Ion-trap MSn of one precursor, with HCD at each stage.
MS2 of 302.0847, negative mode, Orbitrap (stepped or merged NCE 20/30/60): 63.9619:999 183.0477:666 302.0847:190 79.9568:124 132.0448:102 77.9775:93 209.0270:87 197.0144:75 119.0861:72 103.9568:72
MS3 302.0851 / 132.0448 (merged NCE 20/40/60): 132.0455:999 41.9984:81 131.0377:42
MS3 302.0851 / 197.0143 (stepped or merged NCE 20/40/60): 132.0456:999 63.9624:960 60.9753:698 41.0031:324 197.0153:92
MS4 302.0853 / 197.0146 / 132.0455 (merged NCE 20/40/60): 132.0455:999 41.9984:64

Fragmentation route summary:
C16H16NO3S-, minus C8H10O2S gives C8H6NO-
C16H16NO3S-, minus C8H9 gives C8H7NO3S-, minus HO2S gives C8H6NO-
Question: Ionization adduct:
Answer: [M-H]-
Question: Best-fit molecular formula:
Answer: C16H17NO3S
Question: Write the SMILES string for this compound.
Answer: Cc1ccc(CS(=O)(=O)CC(=O)Nc2ccccc2)cc1
